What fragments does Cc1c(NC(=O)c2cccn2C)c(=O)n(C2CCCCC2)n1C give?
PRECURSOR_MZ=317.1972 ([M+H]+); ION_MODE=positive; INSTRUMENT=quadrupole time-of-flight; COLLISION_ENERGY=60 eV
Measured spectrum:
|Mass|height|
|:-:|:-:|
|80.0504|19|
|82.0661|7|
|83.0612|3|
|108.0448|100|
|126.0669|3|
CCS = 179.3
